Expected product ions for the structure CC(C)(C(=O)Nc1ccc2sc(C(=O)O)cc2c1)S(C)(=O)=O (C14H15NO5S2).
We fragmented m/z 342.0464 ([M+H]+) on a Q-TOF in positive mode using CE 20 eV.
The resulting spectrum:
Mass  I  Ion
176.017  100  C9H6NOS+
263.062  71  C13H13NO3S+
234.059  57  C12H12NO2S+
262.054  52  C13H12NO3S+
342.048  47  C14H16NO5S2+
245.051  31
218.064  16  C12H12NOS+
324.036  14  C14H14NO4S2+
121.033  8  C4H9O2S+
190.069  7  C11H12NS+
149.029  6  C5H9O3S+
193.021  4  C9H7NO2S+
148.024  3
CCS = 179.2
